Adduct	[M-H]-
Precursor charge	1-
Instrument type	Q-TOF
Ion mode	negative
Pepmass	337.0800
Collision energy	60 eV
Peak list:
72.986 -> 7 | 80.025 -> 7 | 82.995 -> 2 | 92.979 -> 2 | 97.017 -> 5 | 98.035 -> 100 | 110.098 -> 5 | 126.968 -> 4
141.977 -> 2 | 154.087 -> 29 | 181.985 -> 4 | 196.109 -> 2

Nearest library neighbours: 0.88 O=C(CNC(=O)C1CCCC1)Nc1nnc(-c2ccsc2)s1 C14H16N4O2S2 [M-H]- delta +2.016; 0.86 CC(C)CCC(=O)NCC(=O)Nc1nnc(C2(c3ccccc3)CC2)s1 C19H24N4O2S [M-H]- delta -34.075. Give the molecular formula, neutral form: C14H18N4O2S2. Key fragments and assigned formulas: 181.985 C6H4N3S2-, 154.087 C8H12NO2-, 110.098 C7H12N-. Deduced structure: CC(C)(C)CC(=O)NCC(=O)Nc1nnc(-c2ccsc2)s1.
